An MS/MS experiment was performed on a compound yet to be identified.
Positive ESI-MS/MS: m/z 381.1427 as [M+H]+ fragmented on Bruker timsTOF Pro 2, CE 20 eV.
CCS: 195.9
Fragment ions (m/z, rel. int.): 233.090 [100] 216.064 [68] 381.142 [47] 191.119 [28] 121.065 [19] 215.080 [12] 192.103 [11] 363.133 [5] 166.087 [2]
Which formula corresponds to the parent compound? C19H19F3N2O3. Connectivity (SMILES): COc1ccc(CC(=O)NCCNC(=O)c2ccc(C(F)(F)F)cc2)cc1.
